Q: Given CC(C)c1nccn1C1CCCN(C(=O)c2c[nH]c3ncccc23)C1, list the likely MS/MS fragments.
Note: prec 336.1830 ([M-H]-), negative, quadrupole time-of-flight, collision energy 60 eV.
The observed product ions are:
93.045 3 C5H5N2-
94.054 13 C5H6N2-
109.078 100 C6H9N2-
115.030 2 C7H3N2-
116.038 11 C7H4N2-
117.046 5 C7H5N2-
144.032 3
172.052 3 C9H6N3O-
192.151 3 C11H18N3-
198.068 3 C11H8N3O-
226.099 6 C13H12N3O-
Ion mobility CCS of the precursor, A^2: 183.8
